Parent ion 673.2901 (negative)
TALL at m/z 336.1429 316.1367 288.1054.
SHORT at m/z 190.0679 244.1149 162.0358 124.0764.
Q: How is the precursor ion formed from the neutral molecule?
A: [2M-H]-
Q: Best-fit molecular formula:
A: C18H21F2NO3
Q: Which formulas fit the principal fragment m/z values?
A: 190.0679 C11H9FNO-
Q: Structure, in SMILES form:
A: C1(NC(=O)C2(c3c(F)cccc3F)CCC2)CCC(C(=O)O)CC1
Q: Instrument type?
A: Bruker timsTOF Pro 2
Q: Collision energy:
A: stepped 20/40/60 eV
Q: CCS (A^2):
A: 251.8
